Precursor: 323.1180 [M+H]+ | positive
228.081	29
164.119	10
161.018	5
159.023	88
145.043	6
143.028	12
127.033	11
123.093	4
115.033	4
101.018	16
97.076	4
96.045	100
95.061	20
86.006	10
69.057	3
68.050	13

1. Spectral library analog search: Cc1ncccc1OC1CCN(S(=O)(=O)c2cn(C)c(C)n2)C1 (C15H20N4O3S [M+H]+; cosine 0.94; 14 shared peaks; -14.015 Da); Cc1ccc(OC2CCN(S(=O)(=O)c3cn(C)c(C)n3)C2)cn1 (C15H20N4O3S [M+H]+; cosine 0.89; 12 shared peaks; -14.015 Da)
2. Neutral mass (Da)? 322.1100
3. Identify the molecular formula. C14H18N4O3S
4. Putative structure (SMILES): Cc1nc(S(=O)(=O)N2CCC(Oc3cccnc3)C2)cn1C
5. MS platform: Bruker timsTOF Pro 2
6. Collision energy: 40 eV
7. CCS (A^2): 166.7
